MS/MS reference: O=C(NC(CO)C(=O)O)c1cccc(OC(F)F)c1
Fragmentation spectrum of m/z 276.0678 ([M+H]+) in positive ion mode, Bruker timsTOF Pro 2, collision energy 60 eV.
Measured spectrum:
ProductMz | relative abundance | Ion
--- | --- | ---
74.0150 | 11 | C6H2+
75.0227 | 36 | C6H3+
92.0257 | 21 | C6H4O+
95.0292 | 100 | C6H4F+
115.0358 | 5 | C6H5F2+
143.0309 | 11 | C7H5F2O+
Collision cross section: 158.0
